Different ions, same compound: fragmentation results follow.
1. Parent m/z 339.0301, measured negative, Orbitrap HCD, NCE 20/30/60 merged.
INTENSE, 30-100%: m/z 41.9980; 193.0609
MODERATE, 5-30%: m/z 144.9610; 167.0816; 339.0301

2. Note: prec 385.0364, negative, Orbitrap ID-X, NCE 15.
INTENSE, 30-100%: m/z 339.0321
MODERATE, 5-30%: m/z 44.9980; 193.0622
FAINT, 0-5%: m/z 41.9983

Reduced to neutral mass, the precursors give 340.0374 from 339.0301 as [M-H]-, 340.0382 from 385.0364 as [M+HCOO]-.
1. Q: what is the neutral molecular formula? C15H14Cl2N2O3
2. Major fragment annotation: from the [M-H]- precursor, 193.0609 C9H9N2O3-; 167.0816 C8H11N2O2-; 144.9610 C6H3Cl2-; 41.9980 CNO-
3. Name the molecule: N-{3-[(2,5-dichlorobenzoyl)amino]propyl}-2-furamide
4. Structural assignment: O=C(NCCCNC(=O)c1cc(Cl)ccc1Cl)c1ccco1
